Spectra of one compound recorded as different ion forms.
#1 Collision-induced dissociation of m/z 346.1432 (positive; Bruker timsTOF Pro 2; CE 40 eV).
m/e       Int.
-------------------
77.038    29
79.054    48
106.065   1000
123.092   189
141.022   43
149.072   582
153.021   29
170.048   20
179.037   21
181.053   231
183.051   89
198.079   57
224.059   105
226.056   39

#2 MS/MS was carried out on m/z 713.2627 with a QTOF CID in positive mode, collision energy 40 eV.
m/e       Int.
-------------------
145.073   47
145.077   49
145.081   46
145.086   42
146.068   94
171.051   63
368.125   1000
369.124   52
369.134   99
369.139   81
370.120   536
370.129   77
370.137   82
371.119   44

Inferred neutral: 345.1359 from 346.1432 as [M+H]+, 345.1367 from 713.2627 as [2M+Na]+
1. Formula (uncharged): C17H20ClN5O
2. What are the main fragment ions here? from the [M+H]+ precursor, 224.059 C10H11ClN3O+, 181.053 C9H10ClN2+, 149.072 C8H9N2O+, 123.092 C7H11N2+, 106.065 C7H8N+
3. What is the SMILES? Cc1cccnc1CNC(=O)NC1CCN(c2ncccc2Cl)C1
4. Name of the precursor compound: 3-[1-(3-chloropyridin-2-yl)pyrrolidin-3-yl]-1-[(3-methylpyridin-2-yl)methyl]urea
